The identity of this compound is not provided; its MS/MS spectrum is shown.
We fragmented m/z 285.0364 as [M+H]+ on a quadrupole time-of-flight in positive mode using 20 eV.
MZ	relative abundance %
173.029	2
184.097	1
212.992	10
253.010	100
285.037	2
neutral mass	284.0289
precursor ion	C11H13N2O3S2+
formula	C11H12N2O3S2
rdbe	7
smiles	COCc1nc(-c2ccc(S(N)(=O)=O)cc2)cs1
